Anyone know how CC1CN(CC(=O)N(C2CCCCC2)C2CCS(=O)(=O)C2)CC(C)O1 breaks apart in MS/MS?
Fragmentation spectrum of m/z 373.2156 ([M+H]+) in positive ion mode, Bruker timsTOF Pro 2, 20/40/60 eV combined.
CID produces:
128.1066(1.00) | 373.2167(0.81) | 161.0715(0.17) | 110.0961(0.06) | 163.0892(0.06) | 174.0568(0.04) | 84.0801(0.04) | 86.0964(0.04) | 94.0659(0.04) | 164.0847(0.03) | 135.1193(0.03) | 96.0462(0.03) | 138.1261(0.03) | 106.0641(0.03)
